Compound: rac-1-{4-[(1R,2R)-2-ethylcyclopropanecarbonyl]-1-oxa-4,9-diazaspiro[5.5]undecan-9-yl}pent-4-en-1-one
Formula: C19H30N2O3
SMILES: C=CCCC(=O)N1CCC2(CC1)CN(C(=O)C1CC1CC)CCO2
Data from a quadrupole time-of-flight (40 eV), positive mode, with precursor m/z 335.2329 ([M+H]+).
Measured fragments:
mz,intensity,formula
96.081,100,C6H10N+
97.065,34,C6H9O+
140.108,33,C8H14NO+
141.092,15,C8H13O2+
157.134,22,C8H17N2O+
224.165,28,C13H22NO2+
239.176,29,C13H23N2O2+
253.192,18,C14H25N2O2+
